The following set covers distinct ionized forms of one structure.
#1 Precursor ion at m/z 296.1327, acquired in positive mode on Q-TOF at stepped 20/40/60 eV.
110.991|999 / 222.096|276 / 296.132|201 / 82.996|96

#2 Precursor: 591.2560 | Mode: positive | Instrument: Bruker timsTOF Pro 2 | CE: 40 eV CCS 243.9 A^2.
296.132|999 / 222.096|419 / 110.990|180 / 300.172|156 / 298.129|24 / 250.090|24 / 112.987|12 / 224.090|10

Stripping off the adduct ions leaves 295.1254 from 296.1327 as [M+H]+; 295.1244 from 591.2560 as [2M+H]+.
FORMULA: C15H21NO3S
FRAGMENTS: from the [M+H]+ precursor, 222.096 C12H16NOS+; 110.991 C5H3OS+; 82.996 C4H3S+
NAME: ethyl 3-(propan-2-yl)-1-(thiophene-3-carbonyl)pyrrolidine-3-carboxylate
SMILES: CCOC(=O)C1(C(C)C)CCN(C(=O)c2ccsc2)C1
